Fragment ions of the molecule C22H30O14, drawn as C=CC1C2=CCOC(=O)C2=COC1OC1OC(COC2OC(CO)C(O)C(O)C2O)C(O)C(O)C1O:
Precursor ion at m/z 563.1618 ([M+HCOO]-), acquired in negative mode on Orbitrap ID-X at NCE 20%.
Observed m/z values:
-----
59.013	0.05 C2H3O2-
71.013	0.04 C3H3O2-
89.024	0.23 C3H5O3-
101.024	0.30 C4H5O3-
113.024	0.06 C5H5O3-
119.034	0.13 C4H7O4-
131.034	0.04 C5H7O4-
143.034	0.09 C6H7O4-
149.045	0.02 C5H9O5-
149.060	0.15 C9H9O2-
161.045	0.19 C6H9O5-
179.055	1.00 C6H11O6-
193.050	0.02 C10H9O4-
221.066	0.22 C8H13O7-
323.098	0.04 C12H19O10-
341.108	0.11 C12H21O11-
-----
